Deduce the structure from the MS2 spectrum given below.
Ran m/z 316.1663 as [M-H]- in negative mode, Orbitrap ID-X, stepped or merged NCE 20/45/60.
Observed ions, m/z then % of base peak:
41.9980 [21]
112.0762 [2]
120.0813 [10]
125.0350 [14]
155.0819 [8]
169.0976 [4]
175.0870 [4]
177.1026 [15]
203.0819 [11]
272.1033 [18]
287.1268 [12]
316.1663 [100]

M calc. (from [M-H]-): 316.1663 + 1.0073 = 317.1736 Da
Neutral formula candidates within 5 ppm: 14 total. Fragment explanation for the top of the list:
C17H23N3O3 -1.2 ppm, 100%
C10H23N9OS -3.3 ppm, 78%
C10H20FN9O2 +3.7 ppm, 75%
Result: C17H23N3O3 explains the most MS/MS signal at -1.2 ppm, RDBE 8.
Product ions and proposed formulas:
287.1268 C15H17N3O3-, loss of C2H5
272.1033 C14H14N3O3-, loss of C3H8
177.1026 C10H13N2O-, loss of C7H9NO2
125.0350 C5H5N2O2-, loss of C12H17NO
41.9980 CNO-, loss of C16H22N2O2; cyanate
Annotation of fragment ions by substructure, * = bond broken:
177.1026 *N(*)CC(=O)Nc1cc(C)cc(C)c1
Confirmed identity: 2-(4,4-diethyl-2,5-dioxoimidazolidin-1-yl)-N-(3,5-dimethylphenyl)acetamide, C17H23N3O3, c1c(C)cc(C)cc1NC(=O)CN1C(=O)NC(CC)(CC)C1=O
